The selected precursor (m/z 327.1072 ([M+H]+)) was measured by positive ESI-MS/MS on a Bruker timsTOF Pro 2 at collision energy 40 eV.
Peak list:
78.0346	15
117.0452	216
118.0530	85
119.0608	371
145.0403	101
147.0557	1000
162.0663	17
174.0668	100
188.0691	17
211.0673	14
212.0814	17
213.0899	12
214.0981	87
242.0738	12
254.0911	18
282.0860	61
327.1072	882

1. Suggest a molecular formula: C14H13F3N4O2
2. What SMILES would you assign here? NC(=O)C1CN(C(=O)c2ccc3nccn3c2)CC1C(F)(F)F
